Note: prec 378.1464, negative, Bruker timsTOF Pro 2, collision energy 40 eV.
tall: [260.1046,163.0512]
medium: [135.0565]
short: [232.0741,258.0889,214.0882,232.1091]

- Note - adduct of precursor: [M-H]-
- Molecular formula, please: C21H21N3O4
- Major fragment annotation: 260.1046 C13H14N3O3-; 163.0512 C8H7N2O2-; 135.0565 C7H7N2O-
- Name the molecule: N-(3-methyl-2-oxo-2,3-dihydro-1,3-benzoxazol-5-yl)-1-(2-phenylacetyl)pyrrolidine-2-carboxamide
- What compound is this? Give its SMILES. Cn1c(=O)oc2ccc(NC(=O)C3CCCN3C(=O)Cc3ccccc3)cc21
